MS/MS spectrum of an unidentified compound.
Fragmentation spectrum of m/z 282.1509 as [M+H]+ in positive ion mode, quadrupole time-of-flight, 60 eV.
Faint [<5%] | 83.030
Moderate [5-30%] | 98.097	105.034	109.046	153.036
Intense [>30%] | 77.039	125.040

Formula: C15H20FNO3
Name: 2-fluoro-4-{[2-(hydroxymethyl)azepan-1-yl]methyl}benzoic acid
Smiles: O=C(O)c1ccc(CN2CCCCCC2CO)cc1F
